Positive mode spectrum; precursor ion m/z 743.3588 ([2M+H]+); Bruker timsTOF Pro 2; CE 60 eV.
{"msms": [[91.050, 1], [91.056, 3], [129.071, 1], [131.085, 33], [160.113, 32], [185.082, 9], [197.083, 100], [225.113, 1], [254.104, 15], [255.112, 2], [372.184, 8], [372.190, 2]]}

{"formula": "C22H21N5O", "smiles": "N#Cc1cnn(-c2ccccc2)c1NC(=O)CN1CCC1Cc1ccccc1", "name": "2-(2-benzylazetidin-1-yl)-N-(4-cyano-1-phenyl-1H-pyrazol-5-yl)acetamide"}
